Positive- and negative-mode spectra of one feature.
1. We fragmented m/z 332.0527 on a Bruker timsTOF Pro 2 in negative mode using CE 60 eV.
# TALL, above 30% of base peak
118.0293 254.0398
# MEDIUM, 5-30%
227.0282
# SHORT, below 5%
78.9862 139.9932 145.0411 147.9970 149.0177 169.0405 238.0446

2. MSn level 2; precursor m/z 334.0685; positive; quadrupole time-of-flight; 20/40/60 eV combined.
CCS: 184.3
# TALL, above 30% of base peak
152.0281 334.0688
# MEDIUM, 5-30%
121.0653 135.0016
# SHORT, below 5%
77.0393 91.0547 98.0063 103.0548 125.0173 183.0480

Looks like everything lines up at 333.0600 from 332.0527 as [M-H]-; 333.0612 from 334.0685 as [M+H]+ neutral.
Question: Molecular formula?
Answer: C15H15N3O2S2
Question: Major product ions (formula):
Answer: from the [M-H]- precursor, 238.0446 C13H8N3S-
Question: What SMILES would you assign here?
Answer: CC(Nc1ncnc2ccsc12)c1ccc(S(C)(=O)=O)cc1
